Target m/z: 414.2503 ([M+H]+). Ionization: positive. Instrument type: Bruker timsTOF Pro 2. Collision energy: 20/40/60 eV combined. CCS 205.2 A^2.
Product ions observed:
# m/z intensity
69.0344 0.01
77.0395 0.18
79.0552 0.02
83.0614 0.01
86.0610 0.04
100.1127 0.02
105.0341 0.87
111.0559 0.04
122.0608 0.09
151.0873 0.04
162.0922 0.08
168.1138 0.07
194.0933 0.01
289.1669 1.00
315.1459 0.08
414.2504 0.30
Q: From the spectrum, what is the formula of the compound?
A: C22H31N5O3
Q: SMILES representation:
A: CC(C)(NC(=O)c1ccccc1)c1noc(CCCNC(=O)NC2CCCCC2)n1
